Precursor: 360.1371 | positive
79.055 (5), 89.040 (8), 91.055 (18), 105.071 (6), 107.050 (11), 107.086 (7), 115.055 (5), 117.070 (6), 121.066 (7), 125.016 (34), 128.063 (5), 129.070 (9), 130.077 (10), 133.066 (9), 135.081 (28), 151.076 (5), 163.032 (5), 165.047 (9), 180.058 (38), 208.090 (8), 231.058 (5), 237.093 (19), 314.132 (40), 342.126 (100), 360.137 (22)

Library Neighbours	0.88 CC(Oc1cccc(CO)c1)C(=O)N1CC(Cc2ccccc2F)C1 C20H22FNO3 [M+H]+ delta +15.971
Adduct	[M+H]+
Neutral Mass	359.1288
Candidate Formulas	C13H28Cl2N3O2P (+0.6 ppm), C16H23F2N3S2 (-0.9 ppm), C12H20F3N3O6 (-1.7 ppm), C20H22ClNO3 (+2.8 ppm), C15H23Cl2N5O (+5.2 ppm); 83 CHNOPSFCl formulas within 10 ppm
Formula	C20H22ClNO3
Fragments	342.126 C20H21ClNO2+, 314.132 C19H21ClNO+, 180.058 C10H11ClN+, 135.081 C9H11O+, 130.077 C10H10+, 125.016 C7H6Cl+, 107.050 C7H7O+, 91.055 C7H7+
Smiles	CC(Oc1cccc(CO)c1)C(=O)N1CC(Cc2ccccc2Cl)C1
Name	1-{3-[(2-chlorophenyl)methyl]azetidin-1-yl}-2-[3-(hydroxymethyl)phenoxy]propan-1-one
Instrument	Bruker timsTOF Pro 2
Collision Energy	stepped 20/40/60 eV
Ccs	187.5
